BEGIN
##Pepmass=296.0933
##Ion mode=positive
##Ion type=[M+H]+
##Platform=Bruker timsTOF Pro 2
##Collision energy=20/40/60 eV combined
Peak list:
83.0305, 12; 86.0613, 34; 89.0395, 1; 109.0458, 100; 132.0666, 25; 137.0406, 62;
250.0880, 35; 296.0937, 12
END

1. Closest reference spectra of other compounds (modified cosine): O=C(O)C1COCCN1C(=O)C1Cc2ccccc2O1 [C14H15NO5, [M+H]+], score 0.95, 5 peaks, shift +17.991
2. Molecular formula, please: C14H14FNO5
3. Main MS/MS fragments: 250.0880 C13H13FNO3+; 137.0406 C8H6FO+; 132.0666 C5H10NO3+; 109.0458 C7H6F+; 86.0613 C4H8NO+; 83.0305 C5H4F+
4. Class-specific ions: 109.0458 = fluorobenzyl
5. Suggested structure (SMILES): O=C(O)C1COCCN1C(=O)C1Cc2cc(F)ccc2O1
